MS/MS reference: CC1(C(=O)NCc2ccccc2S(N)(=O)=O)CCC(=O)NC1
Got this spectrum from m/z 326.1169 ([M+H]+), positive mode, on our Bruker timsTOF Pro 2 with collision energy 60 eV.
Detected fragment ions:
strong (>30%): 109.0107 [C6H5S+] 134.0066
medium (5-30%): 84.0808 [C5H10N+] 90.0344 97.0112 [C5H5S+] 112.0762 [C6H10NO+] 125.0056 [C6H5OS+] 170.0279 [C7H8NO2S+]
CCS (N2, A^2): 164.0
